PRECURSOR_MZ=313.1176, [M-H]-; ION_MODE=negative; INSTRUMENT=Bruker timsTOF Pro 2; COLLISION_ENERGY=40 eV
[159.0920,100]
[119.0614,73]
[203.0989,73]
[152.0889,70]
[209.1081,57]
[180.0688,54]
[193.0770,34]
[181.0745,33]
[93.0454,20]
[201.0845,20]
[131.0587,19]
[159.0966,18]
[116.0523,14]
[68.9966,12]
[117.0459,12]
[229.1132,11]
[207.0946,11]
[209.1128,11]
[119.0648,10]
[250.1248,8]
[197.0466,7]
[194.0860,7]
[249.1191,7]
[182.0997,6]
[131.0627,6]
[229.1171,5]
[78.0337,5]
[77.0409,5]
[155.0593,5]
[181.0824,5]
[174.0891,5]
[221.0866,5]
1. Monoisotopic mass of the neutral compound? 314.1242
2. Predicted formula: C15H17F3N2O2
3. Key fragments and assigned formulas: 250.1248 C14H16F2N2-, 181.0745 C12H9N2-, 159.0966 C9H13F2-, 131.0587 C8H7N2-, 93.0454 C5H5N2-
4. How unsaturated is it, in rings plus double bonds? 7
5. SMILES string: O=C(O)c1cccnc1N1CCC(C(F)(F)F)C2(CCC2)C1
